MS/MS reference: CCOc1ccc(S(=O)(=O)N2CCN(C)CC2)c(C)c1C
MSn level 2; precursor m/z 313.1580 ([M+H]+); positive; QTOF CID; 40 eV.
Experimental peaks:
77.039 13 C6H5+
79.055 16
91.055 27 C7H7+
93.070 32 C7H9+
99.092 36 C5H11N2+
100.100 32 C5H12N2+
103.055 10 C8H7+
105.070 100 C8H9+
116.062 18 C9H8+
119.049 6 C8H7O+
119.086 15 C9H11+
120.057 25 C8H8O+
121.065 11 C8H9O+
121.102 63 C9H13+
131.086 27 C10H11+
134.073 30 C9H10O+
137.060 33
149.097 40 C10H13O+
165.091 10
213.058 5 C10H13O3S+
CCS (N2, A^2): 174.6
